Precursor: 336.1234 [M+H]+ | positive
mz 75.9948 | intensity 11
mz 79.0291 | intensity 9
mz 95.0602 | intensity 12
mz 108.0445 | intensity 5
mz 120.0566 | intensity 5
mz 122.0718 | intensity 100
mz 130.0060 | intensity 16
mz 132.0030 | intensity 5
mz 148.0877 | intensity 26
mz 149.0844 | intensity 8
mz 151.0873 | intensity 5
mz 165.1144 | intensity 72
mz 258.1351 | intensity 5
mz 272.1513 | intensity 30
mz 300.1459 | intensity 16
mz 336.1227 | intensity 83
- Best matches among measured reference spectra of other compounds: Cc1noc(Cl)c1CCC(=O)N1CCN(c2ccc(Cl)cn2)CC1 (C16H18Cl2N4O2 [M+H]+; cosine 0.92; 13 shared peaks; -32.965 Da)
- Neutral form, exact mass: 335.1149
- Elemental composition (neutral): C15H18ClN5O2
- Fragment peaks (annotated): 300.1459 C15H18N5O2+, 272.1513 C14H18N5O+, 148.0877 C8H10N3+, 130.0060 C5H5ClNO+, 122.0718 C6H8N3+
- Observed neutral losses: ClH (hydrogen chloride) to 300.1459
- Groups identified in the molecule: amide, piperazine, aryl chloride
- Structure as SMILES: Cc1noc(Cl)c1CCC(=O)N1CCN(c2cnccn2)CC1
- Which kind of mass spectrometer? Bruker timsTOF Pro 2
- Energy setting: stepped 20/40/60 eV
- Collision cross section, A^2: 164.2
